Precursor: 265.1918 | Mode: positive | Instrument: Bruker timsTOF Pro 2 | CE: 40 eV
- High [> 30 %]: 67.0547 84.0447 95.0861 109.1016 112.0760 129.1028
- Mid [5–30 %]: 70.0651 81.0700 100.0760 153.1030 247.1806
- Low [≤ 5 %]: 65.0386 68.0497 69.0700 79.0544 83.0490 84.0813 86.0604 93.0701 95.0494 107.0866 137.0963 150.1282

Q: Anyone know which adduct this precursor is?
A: [M+H]+
Q: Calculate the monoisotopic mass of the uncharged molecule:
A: 264.1838
Q: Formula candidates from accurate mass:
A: C12H25FN2O3 (-1.5 ppm), C15H24N2O2 (+2.8 ppm), C13H29O3P (-3.4 ppm), C14H29ClO2 (-4.1 ppm), C10H25ClN6 (+6.1 ppm); 8 CHNOPSFCl formulas within 10 ppm
Q: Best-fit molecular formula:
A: C15H24N2O2
Q: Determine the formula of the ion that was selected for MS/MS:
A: C15H25N2O2+
Q: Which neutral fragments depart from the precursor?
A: H2O (water) to 247.1806
Q: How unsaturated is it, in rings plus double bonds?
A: 5
Q: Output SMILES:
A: O=C(CC1CC2CCC1C2)NCCC1CCC(=O)N1
